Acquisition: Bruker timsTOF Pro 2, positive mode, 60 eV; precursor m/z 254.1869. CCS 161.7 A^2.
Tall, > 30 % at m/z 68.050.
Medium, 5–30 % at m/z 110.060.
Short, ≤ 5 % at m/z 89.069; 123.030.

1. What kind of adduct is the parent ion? [M+H]+
2. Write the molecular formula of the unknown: C13H23N3O2
3. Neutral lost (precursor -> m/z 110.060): C7H16N2O
4. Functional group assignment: amide; tertiary amine
5. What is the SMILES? Cc1noc(C)c1CN(C)CC(=O)NC(C)(C)C
